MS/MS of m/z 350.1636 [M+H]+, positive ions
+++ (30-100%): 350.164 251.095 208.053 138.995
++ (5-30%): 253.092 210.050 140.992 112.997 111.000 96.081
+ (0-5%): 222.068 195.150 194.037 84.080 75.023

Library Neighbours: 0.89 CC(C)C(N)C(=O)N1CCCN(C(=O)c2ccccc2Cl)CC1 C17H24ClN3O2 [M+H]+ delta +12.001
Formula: C18H24ClN3O2
Precursor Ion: C18H25ClN3O2+
Fragments: 251.095 C13H16ClN2O+, 208.053 C11H11ClNO+, 138.995 C7H4ClO+, 111.000 C6H4Cl+, 96.081 C6H10N+
Groups: amide; tertiary amine; benzene ring; piperidine; pyrrolidine; aryl chloride
Smiles: O=C(NC1CCN(CC(=O)N2CCCC2)CC1)c1cccc(Cl)c1
Instrument: Bruker timsTOF Pro 2
Collision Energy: stepped 20/40/60 eV
Ccs: 193.0
